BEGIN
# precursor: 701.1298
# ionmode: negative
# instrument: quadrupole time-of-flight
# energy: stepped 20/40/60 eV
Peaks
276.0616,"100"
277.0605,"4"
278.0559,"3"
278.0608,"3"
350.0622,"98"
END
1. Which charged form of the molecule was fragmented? [2M-H]-
2. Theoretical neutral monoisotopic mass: 351.0696
3. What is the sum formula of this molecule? C17H18ClNO3S
4. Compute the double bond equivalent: 9
5. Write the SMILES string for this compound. O=C(O)c1cccc(CN2CC(CO)C(c3ccsc3)C2)c1Cl
